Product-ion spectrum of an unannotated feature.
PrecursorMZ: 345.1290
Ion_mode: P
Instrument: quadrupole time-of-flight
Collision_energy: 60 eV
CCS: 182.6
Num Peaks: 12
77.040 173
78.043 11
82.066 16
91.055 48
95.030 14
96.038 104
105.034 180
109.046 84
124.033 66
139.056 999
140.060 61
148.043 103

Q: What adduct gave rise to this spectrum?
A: [M+H]+
Q: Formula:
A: C15H21FN2O4S
Q: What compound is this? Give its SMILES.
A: COc1ccc(CN(C)C(=O)CN2CCS(=O)(=O)CC2)cc1F
